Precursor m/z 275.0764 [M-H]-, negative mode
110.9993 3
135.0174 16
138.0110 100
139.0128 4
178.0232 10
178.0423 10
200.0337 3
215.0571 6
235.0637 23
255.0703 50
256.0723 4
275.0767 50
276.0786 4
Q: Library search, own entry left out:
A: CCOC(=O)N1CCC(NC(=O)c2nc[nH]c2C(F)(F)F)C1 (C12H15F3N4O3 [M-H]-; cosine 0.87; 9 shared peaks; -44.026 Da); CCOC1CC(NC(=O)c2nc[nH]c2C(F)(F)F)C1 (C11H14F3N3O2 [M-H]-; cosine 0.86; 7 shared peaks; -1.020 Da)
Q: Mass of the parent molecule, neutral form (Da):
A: 276.0834
Q: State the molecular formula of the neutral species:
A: C10H11F3N4O2
Q: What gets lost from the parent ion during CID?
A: FH (hydrogen fluoride) to 255.0703
Q: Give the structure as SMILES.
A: C1(=O)CC(NC(=O)c2nc[nH]c2C(F)(F)F)CN1C
Q: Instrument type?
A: Bruker timsTOF Pro 2
Q: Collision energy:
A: 20/40/60 eV combined
Q: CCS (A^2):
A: 159.0
